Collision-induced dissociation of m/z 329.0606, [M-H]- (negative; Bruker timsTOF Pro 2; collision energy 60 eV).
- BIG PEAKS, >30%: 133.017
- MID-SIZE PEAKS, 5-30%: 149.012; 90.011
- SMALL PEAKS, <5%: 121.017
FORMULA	C16H14N2O4S
SMILES	CC1CN(S(=O)(=O)c2ccc3[nH]c(=O)oc3c2)c2ccccc21
NAME	6-[(3-methyl-2,3-dihydro-1H-indol-1-yl)sulfonyl]-2,3-dihydro-1,3-benzoxazol-2-one
